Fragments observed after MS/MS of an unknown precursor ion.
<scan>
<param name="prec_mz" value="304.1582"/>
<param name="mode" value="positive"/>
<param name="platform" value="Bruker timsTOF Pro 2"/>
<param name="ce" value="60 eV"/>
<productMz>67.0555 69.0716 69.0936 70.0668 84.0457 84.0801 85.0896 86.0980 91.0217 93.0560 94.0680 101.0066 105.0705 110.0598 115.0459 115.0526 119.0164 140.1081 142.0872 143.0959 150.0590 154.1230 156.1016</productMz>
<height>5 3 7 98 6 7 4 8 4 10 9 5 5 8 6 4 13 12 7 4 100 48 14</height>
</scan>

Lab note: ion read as [M+H]+, so M = 304.1582 - 1.0073 = 303.1509 Da.
A 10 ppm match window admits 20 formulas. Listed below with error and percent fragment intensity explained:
C12H19F2N5O2 +0.8 ppm, 92%
C13H23FN3O2P -0.9 ppm, 91%
C14H25NO4S +1.6 ppm, 97%
C15H18FN5O +4.6 ppm, 90%
Most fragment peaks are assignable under C14H25NO4S, so it is kept (+1.6 ppm, RDBE 3).
Peak-by-peak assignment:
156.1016 C8H14NO2+, loss of C6H12O2S
154.1230 C9H16NO+, loss of C5H10O3S
150.0590 C5H12NO2S+, loss of C9H14O2
140.1081 C8H14NO+, loss of C6H12O3S
119.0164 C4H7O2S+, loss of C10H19NO2
86.0980 C5H12N+, loss of C9H14O4S
70.0668 C4H8N+, loss of C10H18O4S
Likely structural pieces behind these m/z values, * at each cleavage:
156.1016 *C(OC1CCCC1)C(=O)N(*)C
150.0590 *N(C)C1CCS(=O)(=O)C1
119.0164 *C1CCS(=O)(=O)C1
Answer: C14H25NO4S, CCC(OC1CCCC1)C(=O)N(C)C1CCS(=O)(=O)C1
